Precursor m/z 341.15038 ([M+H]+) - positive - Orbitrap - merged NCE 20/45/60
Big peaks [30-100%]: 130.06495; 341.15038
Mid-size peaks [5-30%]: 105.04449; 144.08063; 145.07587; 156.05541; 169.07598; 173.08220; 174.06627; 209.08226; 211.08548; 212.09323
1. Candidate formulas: C14H23F3N2O2S (-0.4 ppm), C19H26ClFS (+1.0 ppm), C20H16N6 (-1.6 ppm), C16H24ClF3O2 (+4.1 ppm), C14H21ClN6O2 (+4.9 ppm); 30 CHNOPSFCl formulas within 5 ppm
2. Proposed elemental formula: C20H16N6
3. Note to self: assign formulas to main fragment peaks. 212.09323 C11H10N5+, 211.08548 C11H9N5+, 209.08226 C12H9N4+, 144.08063 C10H10N+, 130.06495 C9H8N+
4. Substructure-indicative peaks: 130.06495 = indolylmethyl (quinolinium)
5. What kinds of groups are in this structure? benzene ring; pyridine; indole; pyrimidine
6. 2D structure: c1ccc(-c2ccnc3nc(CCc4c[nH]c5ccccc45)nn23)nc1
